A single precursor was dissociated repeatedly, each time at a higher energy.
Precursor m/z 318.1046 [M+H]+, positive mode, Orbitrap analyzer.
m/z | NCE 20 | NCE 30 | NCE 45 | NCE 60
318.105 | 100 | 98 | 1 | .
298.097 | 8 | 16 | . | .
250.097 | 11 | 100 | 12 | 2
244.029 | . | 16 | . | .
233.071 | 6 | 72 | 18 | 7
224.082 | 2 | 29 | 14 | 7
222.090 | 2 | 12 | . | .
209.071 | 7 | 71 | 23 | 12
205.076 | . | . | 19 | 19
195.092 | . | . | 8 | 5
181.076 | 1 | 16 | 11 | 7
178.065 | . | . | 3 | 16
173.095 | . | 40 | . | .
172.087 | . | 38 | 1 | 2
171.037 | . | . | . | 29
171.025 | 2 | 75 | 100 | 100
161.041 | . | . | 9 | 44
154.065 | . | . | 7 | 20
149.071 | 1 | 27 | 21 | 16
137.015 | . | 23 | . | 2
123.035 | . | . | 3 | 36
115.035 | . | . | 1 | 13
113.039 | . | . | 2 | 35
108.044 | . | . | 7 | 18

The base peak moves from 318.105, C16H14F2N3O2+, at the lowest energy to 171.025, C8H5F2O2+, at the highest.
Question: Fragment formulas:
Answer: 298.097 C16H13FN3O2+; 250.097 C15H12N3O+; 233.071 C15H9N2O+; 224.082 C13H10N3O+; 171.025 C8H5F2O2+; 115.035 C6H5F2+; 108.044 C6H6NO+
Question: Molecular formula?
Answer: C16H13F2N3O2
Question: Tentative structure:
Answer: c12cc(NC(=O)c3cccc(OC(F)F)c3)ccc1c(C)[nH]n2
